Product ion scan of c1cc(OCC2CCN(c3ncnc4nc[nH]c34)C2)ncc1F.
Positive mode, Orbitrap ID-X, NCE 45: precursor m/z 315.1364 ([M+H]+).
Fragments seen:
67.054:42[C5H7+] 91.054:25 114.035:24[C5H5FNO+] 136.062:56[C5H6N5+] 148.062:999[C6H6N5+] 174.078:451[C8H8N5+] 185.082:54[C10H9N4+] 187.085:30[C9H9N5+] 200.093:39[C10H10N5+] 202.109:750[C10H12N5+] 315.136:34[C15H16FN6O+]
